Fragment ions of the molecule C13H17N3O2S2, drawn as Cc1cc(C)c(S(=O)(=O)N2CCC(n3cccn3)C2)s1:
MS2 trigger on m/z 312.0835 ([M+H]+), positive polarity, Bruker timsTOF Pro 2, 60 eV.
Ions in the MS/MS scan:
```
  {99.027, 1.000} [C5H7S+]
  {111.027, 0.726} [C6H7S+]
  {77.040, 0.579}
  {68.051, 0.505} [C4H6N+]
  {127.022, 0.456}
  {78.047, 0.404}
  {67.055, 0.288}
  {70.996, 0.228}
  {69.046, 0.225} [C3H5N2+]
  {65.040, 0.120}
  {97.012, 0.106} [C5H5S+]
  {85.011, 0.104}
  {82.997, 0.061}
  {81.046, 0.059} [C4H5N2+]
```
